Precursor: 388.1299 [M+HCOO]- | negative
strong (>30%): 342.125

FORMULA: C21H17N3O2
FRAGMENTS: 342.125 C21H16N3O2-
SMILES: c1ccc2c(c1)C(=O)N(CCCCc1c[nH]c3ccc(C#N)cc13)C2=O
NAME: 3-(4-(1,3-dioxoisoindolin-2-yl)butyl)-1H-indole-5-carbonitrile
INSTRUMENT: Orbitrap ID-X
COLLISION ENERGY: NCE 15%
